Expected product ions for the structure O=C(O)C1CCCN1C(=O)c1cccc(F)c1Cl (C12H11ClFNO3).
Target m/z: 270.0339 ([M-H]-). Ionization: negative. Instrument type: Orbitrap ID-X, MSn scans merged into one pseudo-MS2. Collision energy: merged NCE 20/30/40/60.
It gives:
41.998 51
114.035 37
128.991 545
134.041 27
161.040 67
162.036 206
170.061 65
190.067 85
270.033 999
